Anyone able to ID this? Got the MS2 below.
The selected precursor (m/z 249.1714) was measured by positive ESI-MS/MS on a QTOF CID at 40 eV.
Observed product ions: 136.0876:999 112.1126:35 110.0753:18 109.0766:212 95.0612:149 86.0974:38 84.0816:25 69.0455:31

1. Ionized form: [M+H]+
2. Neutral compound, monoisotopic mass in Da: 248.1637
3. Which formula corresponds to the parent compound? C13H20N4O
4. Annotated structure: Cc1nccc(NC(C)C(=O)N2CCCCC2)n1
5. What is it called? (2S)-2-[(2-methylpyrimidin-4-yl)amino]-1-(piperidin-1-yl)propan-1-one
